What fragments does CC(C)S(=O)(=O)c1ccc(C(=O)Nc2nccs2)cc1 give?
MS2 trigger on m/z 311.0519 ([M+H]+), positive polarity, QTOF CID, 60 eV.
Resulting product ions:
pk 186.024 42
pk 168.996 33 C7H5O3S+
pk 121.029 999
pk 120.021 20
pk 104.026 409 C7H4O+
pk 93.034 458
pk 92.026 55
pk 76.031 154 C6H4+
pk 65.039 79
